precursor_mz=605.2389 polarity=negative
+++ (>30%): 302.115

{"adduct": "[2M-H]-", "formula": "C15H17N3O4", "precursor_ion": "C30H33N6O8-", "instrument": "Bruker timsTOF Pro 2", "collision_energy": "20 eV", "ccs": "249.6"}
